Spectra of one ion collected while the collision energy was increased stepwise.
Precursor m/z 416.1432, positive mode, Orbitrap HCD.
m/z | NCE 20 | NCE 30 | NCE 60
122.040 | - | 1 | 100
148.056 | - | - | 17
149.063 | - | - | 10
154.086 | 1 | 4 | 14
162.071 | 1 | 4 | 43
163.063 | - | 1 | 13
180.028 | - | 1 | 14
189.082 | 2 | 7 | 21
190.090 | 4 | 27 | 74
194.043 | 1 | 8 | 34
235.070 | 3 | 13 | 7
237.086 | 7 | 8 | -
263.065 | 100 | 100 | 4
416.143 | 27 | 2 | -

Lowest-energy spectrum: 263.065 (C13H12FN2OS+) on top. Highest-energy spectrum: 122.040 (C7H5FN+) on top.
1. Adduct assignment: [M+H]+
2. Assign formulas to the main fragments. 263.065 C13H12FN2OS+; 235.070 C12H12FN2S+; 189.082 C11H10FN2+; 163.063 C9H9NO2+; 162.071 C10H9FN+; 154.086 C8H12NO2+; 148.056 C9H7FN+; 122.040 C7H5FN+
3. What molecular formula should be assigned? C21H22FN3O3S
4. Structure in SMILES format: COc1ccc(NC(=O)CSC2=NC(C)(C)N=C2c2cccc(F)c2)cc1OC
